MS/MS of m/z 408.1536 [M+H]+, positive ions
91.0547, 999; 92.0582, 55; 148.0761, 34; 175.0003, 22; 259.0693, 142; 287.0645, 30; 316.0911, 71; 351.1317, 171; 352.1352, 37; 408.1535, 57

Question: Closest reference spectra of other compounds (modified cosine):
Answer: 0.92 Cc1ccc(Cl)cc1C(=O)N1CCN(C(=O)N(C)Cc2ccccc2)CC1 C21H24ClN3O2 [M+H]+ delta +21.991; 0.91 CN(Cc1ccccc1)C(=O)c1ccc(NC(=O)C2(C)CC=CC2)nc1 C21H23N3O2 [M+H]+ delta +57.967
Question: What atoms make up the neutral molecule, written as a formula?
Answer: C20H20F3N3O3
Question: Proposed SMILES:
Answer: CN(Cc1ccccc1)C(=O)N1CCN(C(=O)c2cc(F)c(F)c(O)c2F)CC1
Question: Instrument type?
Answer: Bruker timsTOF Pro 2
Question: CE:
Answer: 20 eV
Question: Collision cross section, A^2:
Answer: 187.1
